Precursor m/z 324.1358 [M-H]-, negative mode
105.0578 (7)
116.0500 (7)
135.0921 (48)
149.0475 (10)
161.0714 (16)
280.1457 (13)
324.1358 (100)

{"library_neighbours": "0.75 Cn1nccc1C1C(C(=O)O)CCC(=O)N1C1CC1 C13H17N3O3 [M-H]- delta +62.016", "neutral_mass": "325.1426", "candidate_formulas": "C9H21FN7O3P (+1.0 ppm), C18H19N3O3 (+1.3 ppm), C16H24NO4P (-3.7 ppm); 18 CHNOPSFCl formulas within 5 ppm", "formula": "C18H19N3O3", "smiles": "Cc1ccc(C(=O)O)cc1NCc1ccc2c(c1)n(C)c(=O)n2C", "name": "3-{[(1,3-dimethyl-2-oxo-2,3-dihydro-1H-benzimidazol-5-yl)methyl]amino}-4-methylbenzoic acid", "instrument": "Orbitrap ID-X", "collision_energy": "merged NCE 20/45/60"}
